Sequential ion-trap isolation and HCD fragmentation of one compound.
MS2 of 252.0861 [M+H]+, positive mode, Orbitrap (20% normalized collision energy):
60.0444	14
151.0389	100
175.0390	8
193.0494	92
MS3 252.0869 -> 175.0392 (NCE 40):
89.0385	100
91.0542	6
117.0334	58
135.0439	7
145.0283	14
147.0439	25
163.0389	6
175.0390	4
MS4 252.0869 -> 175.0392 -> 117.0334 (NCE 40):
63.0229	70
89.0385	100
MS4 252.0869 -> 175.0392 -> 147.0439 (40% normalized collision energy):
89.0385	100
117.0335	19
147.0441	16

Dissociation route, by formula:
C12H14NO5+ -(C2H7NO2)-> C10H7O3+ -(C2H2O2)-> C8H5O+
C12H14NO5+ -(C2H7NO2)-> C10H7O3+ -(CO)-> C9H7O2+
{"formula": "C12H13NO5", "smiles": "CC(=O)NC(CC(=O)O)c1ccc2c(c1)OCO2"}
